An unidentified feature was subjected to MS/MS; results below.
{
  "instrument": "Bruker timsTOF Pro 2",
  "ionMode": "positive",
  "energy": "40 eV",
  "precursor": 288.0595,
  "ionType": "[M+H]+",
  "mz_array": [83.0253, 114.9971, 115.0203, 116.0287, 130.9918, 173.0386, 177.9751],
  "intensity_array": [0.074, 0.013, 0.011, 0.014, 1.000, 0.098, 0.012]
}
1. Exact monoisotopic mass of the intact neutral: 287.0511
2. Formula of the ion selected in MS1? C9H14N5O2S2+
3. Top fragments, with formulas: 173.0386 C6H9N2O2S+; 130.9918 C3H3N2O2S+
4. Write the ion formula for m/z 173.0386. C6H9N2O2S+
5. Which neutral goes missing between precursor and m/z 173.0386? C3H5N3S
6. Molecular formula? C9H13N5O2S2
7. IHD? 6
8. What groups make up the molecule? aniline nitrogen; sulfonamide; pyrazole
9. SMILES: s1c(C)nnc1NS(=O)(=O)c1cnn(C(C)C)c1
